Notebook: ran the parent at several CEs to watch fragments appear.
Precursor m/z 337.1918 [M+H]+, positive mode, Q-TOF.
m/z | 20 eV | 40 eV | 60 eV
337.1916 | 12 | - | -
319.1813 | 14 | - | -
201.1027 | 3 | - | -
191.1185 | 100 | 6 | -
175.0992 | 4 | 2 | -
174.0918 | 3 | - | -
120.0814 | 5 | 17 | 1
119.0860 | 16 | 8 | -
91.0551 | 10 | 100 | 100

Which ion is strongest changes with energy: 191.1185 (C11H15N2O+) at the low end, 91.0551 (C7H7+) at the high end.
Question: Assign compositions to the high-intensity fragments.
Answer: 319.1813 C21H23N2O+; 191.1185 C11H15N2O+; 120.0814 C8H10N+; 119.0860 C9H11+; 91.0551 C7H7+
Question: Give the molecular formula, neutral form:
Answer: C21H24N2O2
Question: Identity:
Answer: N-(1-benzyl-2-oxopyrrolidin-3-yl)-2-phenylbutanamide
Question: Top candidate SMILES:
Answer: CCC(C(=O)NC1CCN(Cc2ccccc2)C1=O)c1ccccc1
